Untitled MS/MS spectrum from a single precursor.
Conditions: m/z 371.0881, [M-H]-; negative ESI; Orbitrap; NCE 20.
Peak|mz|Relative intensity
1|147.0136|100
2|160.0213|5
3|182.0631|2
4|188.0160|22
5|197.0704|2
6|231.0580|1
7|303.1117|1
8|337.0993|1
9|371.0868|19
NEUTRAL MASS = 372.0966
PRECURSOR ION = C19H19N2O2S2-
FRAGMENTS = 188.0160 C10H6NOS-, 160.0213 C9H6NS-, 147.0136 C8H5NS-
FORMULA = C19H20N2O2S2
RDBE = 11
GROUPS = amide, thioether, benzene ring, indole, furan
SMILES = O=C(CSc1c[nH]c2ccccc12)N1CCSC(c2ccco2)CC1
